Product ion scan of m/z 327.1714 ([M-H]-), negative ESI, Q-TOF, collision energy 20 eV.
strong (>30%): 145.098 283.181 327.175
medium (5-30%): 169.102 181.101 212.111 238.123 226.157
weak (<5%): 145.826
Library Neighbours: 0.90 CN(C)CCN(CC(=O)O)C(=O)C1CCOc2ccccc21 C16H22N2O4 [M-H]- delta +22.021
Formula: C19H24N2O3
Fragments: 283.181 C18H23N2O-, 238.123 C16H16NO-, 145.098 C6H13N2O2-
Neutral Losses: CO2 (carbon dioxide) to 283.181
Rdbe: 9
Smiles: CC(C(=O)N(CCN(C)C)CC(=O)O)c1ccc2ccccc2c1
